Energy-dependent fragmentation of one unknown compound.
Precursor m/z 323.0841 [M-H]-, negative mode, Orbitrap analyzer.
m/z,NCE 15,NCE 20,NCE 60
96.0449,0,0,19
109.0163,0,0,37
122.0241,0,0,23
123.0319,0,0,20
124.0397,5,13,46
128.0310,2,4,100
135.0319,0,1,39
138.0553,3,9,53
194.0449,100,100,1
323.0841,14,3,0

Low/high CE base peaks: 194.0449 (C9H8NO4-) / 128.0310 (C6H4F2N-).
formula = C15H14F2N2O4
smiles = COc1cn(CC(=O)Nc2ccc(F)cc2F)c(CO)cc1=O
